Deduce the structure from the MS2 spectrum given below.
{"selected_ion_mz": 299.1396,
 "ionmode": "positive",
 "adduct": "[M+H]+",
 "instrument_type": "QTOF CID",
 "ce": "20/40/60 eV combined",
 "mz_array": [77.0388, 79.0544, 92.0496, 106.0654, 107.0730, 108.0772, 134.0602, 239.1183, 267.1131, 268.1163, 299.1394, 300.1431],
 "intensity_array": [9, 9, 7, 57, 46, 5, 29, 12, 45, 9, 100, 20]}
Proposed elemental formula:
C17H18N2O3
Structural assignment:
COC(=O)c1cc(NC(=O)Cc2ccc(C)nc2)ccc1C
